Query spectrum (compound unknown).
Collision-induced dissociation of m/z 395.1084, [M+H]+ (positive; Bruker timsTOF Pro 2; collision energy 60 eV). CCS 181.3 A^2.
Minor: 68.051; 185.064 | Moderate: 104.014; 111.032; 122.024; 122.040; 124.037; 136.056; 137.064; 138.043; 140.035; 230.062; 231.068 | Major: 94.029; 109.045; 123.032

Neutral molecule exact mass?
394.0999
Write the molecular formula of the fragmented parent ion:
C18H20FN2O5S+
What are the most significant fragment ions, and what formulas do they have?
123.032 C6H5NO2+; 109.045 C7H6F+; 94.029 C5H4NO+
Composition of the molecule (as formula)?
C18H19FN2O5S
Structure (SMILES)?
N1(S(=O)(=O)c2cncc(C(=O)O)c2)CC(c2cccc(F)c2)OCC1(C)C
Q: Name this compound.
5-{[2-(3-fluorophenyl)-5,5-dimethylmorpholin-4-yl]sulfonyl}pyridine-3-carboxylic acid
